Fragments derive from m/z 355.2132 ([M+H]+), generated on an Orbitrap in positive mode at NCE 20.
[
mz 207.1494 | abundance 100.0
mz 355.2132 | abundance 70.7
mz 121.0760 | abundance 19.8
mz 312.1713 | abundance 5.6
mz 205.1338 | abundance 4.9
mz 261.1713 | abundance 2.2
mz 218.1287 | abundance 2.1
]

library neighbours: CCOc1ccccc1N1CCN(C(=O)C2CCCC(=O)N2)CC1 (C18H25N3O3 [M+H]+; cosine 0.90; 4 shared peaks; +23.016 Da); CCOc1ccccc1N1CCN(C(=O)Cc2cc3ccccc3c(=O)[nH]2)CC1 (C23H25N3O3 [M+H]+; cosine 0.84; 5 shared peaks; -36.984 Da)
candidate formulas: C11H28FN8O2P (+0.7 ppm), C20H26N4O2 (+1.0 ppm), C15H29F3N4S (-1.6 ppm); 20 CHNOPSFCl formulas within 5 ppm
formula: C20H26N4O2
smiles: O=C(C1CCc2[nH]ncc2C1)N1CCN(CCOc2ccccc2)CC1
name: 5-[4-(2-phenoxyethyl)piperazine-1-carbonyl]-4,5,6,7-tetrahydro-1H-indazole
